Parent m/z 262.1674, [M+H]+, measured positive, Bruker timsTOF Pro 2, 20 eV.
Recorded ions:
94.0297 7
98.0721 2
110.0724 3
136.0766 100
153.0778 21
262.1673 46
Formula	C13H19N5O
Rdbe	7
Smiles	Cc1nnc(CNC(=O)c2cccn2C(C)C)n1C
